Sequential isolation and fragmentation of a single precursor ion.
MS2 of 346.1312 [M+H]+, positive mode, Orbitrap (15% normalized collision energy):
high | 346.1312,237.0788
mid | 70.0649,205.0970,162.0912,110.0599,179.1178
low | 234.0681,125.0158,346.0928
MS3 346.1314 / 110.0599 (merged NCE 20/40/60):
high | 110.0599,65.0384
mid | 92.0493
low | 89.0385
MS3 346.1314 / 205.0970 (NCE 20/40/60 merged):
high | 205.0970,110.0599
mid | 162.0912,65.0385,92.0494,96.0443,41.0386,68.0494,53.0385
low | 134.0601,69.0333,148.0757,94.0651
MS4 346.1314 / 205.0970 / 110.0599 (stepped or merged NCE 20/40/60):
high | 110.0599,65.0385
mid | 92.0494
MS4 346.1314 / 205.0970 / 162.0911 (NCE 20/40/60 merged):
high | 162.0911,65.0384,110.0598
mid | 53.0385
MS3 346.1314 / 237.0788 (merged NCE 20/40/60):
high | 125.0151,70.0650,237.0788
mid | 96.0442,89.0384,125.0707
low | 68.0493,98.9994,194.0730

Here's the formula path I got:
C18H21ClN3O2+, minus C12H13ClN2O gives C6H8NO+
C18H21ClN3O2+, minus C7H8ClN gives C11H13N2O2+, minus C5H5NO gives C6H8NO+
C18H21ClN3O2+, minus C7H8ClN gives C11H13N2O2+, minus CHNO gives C10H12NO+
C18H21ClN3O2+, minus C6H7NO gives C12H14ClN2O+
- What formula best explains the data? C18H20ClN3O2
- Output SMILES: Cc1ccc(OC2CCN(C(=O)NCc3ccc(Cl)cc3)C2)nc1
